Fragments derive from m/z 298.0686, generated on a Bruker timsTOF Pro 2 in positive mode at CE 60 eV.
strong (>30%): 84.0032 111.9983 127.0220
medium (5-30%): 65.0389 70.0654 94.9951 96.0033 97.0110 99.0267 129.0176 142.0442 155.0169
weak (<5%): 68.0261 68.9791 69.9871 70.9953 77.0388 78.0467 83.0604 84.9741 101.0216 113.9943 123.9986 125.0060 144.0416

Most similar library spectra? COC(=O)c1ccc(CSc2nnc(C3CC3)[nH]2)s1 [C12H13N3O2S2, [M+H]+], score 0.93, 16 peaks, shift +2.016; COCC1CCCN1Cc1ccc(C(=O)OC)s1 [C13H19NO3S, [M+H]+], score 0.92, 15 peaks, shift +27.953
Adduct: [M+H]+
From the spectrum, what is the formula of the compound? C12H15N3O2S2
Which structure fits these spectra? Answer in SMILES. CCc1nnc(SCc2ccc(C(=O)OC)s2)n1C
Identity: methyl 5-{[(5-ethyl-4-methyl-4H-1,2,4-triazol-3-yl)sulfanyl]methyl}thiophene-2-carboxylate
